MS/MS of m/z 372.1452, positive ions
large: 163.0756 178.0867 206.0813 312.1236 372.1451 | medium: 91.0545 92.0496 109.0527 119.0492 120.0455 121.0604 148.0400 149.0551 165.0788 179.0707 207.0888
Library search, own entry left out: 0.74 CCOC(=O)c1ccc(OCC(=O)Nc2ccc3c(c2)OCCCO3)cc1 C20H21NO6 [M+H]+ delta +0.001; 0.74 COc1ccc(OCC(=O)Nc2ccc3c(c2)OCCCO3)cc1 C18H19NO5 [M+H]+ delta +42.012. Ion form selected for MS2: [M+H]+. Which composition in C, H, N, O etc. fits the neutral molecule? C20H21NO6. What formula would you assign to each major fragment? 312.1236 C18H18NO4+, 206.0813 C11H12NO3+, 179.0707 C10H11O3+, 178.0867 C10H12NO2+, 163.0756 C10H11O2+, 148.0400 C8H6NO2+, 119.0492 C8H7O+, 109.0527 C6H7NO+. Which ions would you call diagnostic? 91.0545 = benzyl/tropylium. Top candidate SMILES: C(=O)(Cc1ccc(OCC(=O)Nc2ccc3c(c2)OCCCO3)cc1)OC. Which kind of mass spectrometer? Bruker timsTOF Pro 2. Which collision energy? stepped 20/40/60 eV. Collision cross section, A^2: 198.3.
